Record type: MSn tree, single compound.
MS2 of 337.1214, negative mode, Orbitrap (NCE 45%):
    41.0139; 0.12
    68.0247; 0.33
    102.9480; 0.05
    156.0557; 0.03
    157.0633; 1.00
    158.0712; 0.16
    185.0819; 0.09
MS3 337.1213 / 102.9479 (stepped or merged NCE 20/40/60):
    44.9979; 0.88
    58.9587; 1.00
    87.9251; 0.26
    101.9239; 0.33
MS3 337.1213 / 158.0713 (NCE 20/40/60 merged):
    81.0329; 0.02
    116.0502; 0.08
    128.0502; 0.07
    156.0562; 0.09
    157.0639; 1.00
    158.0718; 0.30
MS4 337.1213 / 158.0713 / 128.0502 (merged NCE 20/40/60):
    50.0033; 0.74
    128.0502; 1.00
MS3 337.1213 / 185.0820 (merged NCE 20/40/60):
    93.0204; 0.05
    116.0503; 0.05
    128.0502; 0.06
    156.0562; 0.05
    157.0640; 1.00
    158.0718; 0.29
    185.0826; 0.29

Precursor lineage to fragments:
C19H18ClN4-, minus C10H10ClN gives C9H8N3-, minus H2N2 gives C9H6N-
C19H18ClN4-, minus C9H9Cl gives C10H9N4-
Question: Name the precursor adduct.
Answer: [M-H]-
Question: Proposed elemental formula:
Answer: C19H19ClN4
Question: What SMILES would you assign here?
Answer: Clc1cccc(C2(CNC(c3ccccc3)c3ncn[nH]3)CC2)c1
